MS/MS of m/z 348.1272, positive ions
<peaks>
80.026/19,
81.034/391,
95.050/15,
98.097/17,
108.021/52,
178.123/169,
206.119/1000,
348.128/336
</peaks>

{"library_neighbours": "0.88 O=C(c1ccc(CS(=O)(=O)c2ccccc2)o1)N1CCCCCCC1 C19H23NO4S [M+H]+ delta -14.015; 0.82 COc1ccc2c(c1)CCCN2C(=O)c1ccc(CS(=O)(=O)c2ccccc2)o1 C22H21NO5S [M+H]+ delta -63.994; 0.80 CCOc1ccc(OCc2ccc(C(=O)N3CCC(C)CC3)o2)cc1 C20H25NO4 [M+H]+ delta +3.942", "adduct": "[M+H]+", "neutral_mass": "347.1191", "formula": "C18H21NO4S", "rdbe": "9", "smiles": "O=C(c1ccc(CS(=O)(=O)c2ccccc2)o1)N1CCCCCC1", "instrument": "Bruker timsTOF Pro 2", "collision_energy": "stepped 20/40/60 eV", "ccs": "182.3"}
